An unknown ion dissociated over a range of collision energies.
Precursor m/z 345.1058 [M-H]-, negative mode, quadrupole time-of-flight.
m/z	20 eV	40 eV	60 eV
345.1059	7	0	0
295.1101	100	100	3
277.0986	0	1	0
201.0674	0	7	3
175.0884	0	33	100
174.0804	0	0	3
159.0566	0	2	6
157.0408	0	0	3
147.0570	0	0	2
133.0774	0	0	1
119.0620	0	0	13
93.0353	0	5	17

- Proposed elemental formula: C18H16F2N2O3
- Molecule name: 2-(difluoromethoxy)-N-(2-oxo-2,3,4,5-tetrahydro-1H-1-benzazepin-7-yl)benzamide
- Proposed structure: O=C1CCCc2cc(NC(=O)c3ccccc3OC(F)F)ccc2N1
